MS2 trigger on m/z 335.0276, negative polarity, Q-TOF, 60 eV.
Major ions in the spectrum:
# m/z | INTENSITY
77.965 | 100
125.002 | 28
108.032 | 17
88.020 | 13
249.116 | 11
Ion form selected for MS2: [M-H]-
Elemental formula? C12H14ClFN2O4S
SMILES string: N1(C(=O)c2ccc(S(N)(=O)=O)c(Cl)c2)CCOC(CF)C1
